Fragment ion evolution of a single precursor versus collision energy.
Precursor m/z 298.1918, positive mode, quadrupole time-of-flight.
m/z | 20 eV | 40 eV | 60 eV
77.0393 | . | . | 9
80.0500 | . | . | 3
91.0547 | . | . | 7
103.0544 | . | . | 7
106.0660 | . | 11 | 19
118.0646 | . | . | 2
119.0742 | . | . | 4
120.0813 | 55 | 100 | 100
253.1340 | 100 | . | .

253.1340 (C16H17N2O+) is most intense at low collision energy but is overtaken by 120.0813 (C8H10N+) at high collision energy.
1. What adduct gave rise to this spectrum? [M+H]+
2. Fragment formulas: 253.1340 C16H17N2O+, 120.0813 C8H10N+, 106.0660 C7H8N+
3. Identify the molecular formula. C18H23N3O
4. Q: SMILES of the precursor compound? Cc1cc(CN(C)C)ccc1NC(=O)CCc1ccncc1
